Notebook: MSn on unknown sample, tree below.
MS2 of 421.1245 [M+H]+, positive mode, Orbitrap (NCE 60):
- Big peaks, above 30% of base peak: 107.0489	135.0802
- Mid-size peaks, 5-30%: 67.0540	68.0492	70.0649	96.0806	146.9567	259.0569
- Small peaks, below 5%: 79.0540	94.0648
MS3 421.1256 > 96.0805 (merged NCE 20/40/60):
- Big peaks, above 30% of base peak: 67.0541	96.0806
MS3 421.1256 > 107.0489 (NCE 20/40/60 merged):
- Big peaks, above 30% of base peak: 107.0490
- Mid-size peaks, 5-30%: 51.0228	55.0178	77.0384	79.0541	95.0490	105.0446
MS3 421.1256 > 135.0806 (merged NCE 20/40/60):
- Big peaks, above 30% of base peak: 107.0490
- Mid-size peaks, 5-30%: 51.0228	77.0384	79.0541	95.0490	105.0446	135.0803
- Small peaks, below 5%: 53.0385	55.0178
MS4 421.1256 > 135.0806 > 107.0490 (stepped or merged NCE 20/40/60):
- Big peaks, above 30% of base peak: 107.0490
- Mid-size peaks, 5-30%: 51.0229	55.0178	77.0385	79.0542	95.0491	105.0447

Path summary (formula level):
C20H25N2O4S2+ -(C14H15NO4S2)-> C6H10N+
C20H25N2O4S2+ -(C13H18N2O3S2)-> C7H7O+
C20H25N2O4S2+ -(C11H14N2O3S2)-> C9H11O+ -(C2H4)-> C7H7O+
FORMULA: C20H24N2O4S2
SMILES: CCOc1ccc(CC(=O)N2CC3CC2CC3NS(=O)(=O)c2cccs2)cc1
